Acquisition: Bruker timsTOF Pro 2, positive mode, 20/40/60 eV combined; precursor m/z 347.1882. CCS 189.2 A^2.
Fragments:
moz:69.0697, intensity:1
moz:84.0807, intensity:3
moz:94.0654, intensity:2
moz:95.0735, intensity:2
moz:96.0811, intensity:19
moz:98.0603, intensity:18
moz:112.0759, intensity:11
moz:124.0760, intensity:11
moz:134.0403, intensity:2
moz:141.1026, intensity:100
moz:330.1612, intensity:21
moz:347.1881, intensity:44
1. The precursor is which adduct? [M+H]+
2. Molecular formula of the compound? C18H23FN4O2
3. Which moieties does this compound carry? amide, tertiary amine, nitrile, benzene ring, piperidine, aryl fluoride
4. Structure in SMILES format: CCN(Cc1ccc(C#N)cc1F)C(=O)CN1CCC(C(N)=O)CC1
